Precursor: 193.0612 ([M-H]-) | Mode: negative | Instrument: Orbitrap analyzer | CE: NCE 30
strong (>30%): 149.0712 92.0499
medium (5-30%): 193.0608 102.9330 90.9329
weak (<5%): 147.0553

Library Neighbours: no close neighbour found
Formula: C9H10N2O3
Fragments: 149.0712 C8H9N2O-, 147.0553 C8H7N2O-, 92.0499 C6H6N-
Class: Benzene and substituted derivatives / Benzoic acids and derivatives
Np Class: Amino acids and Peptides / Small peptides
Name: 4-Aminohippuric acid
Smiles: Nc1ccc(C(=O)NCC(=O)O)cc1
Reported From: Daphnia magna
